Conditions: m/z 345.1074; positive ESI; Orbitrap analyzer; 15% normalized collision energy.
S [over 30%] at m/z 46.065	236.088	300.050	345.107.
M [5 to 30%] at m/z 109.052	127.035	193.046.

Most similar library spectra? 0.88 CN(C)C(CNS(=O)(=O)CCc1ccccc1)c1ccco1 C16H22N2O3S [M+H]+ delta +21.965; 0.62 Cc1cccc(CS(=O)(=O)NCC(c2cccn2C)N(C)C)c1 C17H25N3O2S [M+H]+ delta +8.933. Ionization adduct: [M+H]+. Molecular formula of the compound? C15H18F2N2O3S. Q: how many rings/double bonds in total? 7. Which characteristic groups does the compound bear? tertiary amine, sulfonamide, benzene ring, furan, aryl fluoride. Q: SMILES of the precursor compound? Fc1ccc(F)c(CS(=O)(=O)NCC(c2ccco2)N(C)C)c1.
